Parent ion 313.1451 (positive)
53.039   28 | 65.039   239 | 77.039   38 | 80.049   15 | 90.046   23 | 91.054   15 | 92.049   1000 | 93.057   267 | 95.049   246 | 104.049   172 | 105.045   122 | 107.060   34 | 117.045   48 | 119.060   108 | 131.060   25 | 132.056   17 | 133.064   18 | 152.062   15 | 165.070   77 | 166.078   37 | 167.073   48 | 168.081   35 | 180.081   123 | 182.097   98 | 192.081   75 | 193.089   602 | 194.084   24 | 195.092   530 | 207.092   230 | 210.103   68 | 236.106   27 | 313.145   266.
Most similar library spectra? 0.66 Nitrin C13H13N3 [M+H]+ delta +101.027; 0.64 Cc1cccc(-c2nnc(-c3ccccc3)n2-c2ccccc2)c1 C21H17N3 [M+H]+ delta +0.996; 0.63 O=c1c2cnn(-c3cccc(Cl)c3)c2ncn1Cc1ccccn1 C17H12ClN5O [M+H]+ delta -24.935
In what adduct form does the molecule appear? [M+H]+
Anyone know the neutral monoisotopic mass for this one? 312.1375
State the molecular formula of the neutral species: C20H16N4
Annotated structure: c1ccc(N2N=C3N(c4ccccc4)C2N3c2ccccc2)cc1
Identified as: 3,5,6-Triphenyl-2,3,5,6-tetraazabicyclo[2.1.1]hex-1-ene
MS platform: Orbitrap ID-X
Energy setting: NCE 60%
